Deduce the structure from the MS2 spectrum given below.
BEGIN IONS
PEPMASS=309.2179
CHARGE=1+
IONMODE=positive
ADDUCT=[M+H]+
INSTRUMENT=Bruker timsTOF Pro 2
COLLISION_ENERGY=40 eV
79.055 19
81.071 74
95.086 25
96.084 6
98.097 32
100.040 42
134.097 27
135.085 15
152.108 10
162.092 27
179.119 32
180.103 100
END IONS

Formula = C17H28N2O3
Smiles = c1(C(C)(C)C)cnc(CCC(=O)NCC2(CO)CCCC2)o1
